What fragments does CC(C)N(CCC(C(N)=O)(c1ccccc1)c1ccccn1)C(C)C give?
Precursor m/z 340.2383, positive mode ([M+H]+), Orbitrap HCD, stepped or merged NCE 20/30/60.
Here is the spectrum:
118.065:7 194.096:61 195.104:47 221.108:3 239.118:100 340.239:9
